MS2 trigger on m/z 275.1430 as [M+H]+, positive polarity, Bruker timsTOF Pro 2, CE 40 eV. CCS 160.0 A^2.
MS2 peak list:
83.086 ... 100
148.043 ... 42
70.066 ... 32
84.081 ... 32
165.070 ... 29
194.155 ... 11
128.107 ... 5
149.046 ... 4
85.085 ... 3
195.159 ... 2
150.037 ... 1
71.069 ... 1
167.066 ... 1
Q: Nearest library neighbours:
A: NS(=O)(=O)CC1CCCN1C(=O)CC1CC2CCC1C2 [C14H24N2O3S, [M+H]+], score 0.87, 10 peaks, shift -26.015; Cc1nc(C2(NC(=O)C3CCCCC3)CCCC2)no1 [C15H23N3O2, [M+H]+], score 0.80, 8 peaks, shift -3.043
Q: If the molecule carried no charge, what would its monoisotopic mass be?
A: 274.1351
Q: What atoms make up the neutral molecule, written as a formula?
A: C12H22N2O3S
Q: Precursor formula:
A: C12H23N2O3S+
Q: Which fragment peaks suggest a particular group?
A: 70.066 = pyrrolinium (proline/pyrrolidine immonium)
Q: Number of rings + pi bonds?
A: 3
Q: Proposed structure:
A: NS(=O)(=O)CC1CCCN1C(=O)C1CCCCC1
Q: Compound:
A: (1-cyclohexanecarbonylpyrrolidin-2-yl)methanesulfonamide
